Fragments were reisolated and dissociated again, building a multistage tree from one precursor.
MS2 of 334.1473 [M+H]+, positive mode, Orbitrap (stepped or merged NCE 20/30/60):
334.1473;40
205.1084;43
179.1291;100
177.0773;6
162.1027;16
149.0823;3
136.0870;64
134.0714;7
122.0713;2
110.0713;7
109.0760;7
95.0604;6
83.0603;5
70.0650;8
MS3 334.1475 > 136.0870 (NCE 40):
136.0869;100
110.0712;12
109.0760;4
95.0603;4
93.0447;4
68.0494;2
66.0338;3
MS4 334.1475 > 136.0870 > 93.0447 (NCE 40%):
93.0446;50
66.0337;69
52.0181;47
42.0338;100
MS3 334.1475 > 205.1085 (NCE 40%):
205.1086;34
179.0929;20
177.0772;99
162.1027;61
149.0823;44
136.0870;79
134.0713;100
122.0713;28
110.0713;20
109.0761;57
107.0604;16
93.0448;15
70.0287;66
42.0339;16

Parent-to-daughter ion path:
C16H18F2N5O+ -(C9H8F2N2O)-> C7H10N3+ -(C2H5N)-> C5H5N2+
C16H18F2N5O+ -(C6H5F2N)-> C10H13N4O+
Formula: C16H17F2N5O
Smiles: Cc1ccc(N2CCN(C(=O)Nc3cc(F)cc(F)c3)CC2)nn1
